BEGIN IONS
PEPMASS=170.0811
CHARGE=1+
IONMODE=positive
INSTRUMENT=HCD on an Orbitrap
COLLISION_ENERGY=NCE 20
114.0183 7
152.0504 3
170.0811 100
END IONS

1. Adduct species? [M+H]+
2. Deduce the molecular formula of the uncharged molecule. C8H11NO3
3. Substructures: carboxylic acid
4. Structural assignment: CC(C)(C)c1ocnc1C(=O)O
